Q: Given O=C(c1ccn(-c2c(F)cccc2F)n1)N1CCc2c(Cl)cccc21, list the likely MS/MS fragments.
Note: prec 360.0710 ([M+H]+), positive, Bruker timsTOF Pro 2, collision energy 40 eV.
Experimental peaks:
peaks <- data.frame(mz = c(152.0309, 179.0421, 207.0375),
  I = c(22, 69, 999))
